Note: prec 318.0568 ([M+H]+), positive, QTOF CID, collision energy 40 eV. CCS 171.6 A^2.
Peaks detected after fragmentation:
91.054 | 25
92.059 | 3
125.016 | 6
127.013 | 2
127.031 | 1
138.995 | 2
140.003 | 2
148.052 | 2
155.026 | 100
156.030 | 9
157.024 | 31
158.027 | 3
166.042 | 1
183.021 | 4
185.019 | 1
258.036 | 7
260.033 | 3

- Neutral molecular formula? C13H16ClNO4S
- Proposed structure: COC(=O)C(c1cccc(Cl)c1)N1CCS(=O)(=O)CC1
